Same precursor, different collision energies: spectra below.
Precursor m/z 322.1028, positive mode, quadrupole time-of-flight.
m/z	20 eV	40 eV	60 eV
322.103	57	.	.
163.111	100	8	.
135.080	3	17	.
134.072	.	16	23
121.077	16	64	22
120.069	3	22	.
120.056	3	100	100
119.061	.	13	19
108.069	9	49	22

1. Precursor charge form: [M+H]+
2. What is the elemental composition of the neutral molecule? C15H16FN3O2S
3. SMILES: O=S(=O)(Nc1cccnc1N1CCCC1)c1cccc(F)c1
